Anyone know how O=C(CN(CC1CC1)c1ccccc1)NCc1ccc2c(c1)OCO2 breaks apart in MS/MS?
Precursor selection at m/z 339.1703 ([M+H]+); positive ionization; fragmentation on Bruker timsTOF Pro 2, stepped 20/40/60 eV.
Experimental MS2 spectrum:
- High (> 30 %): 135.0447 [C8H7O2+]
- Mid (5–30 %): 77.0386 [C6H5+] 160.1127 [C11H14N+] 339.1709 [C20H23N2O3+]
- Low (≤ 5 %): 79.0544 [C6H7+] 105.0339 [C7H5O+] 106.0656 [C7H8N+]
Ion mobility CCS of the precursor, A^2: 185.8
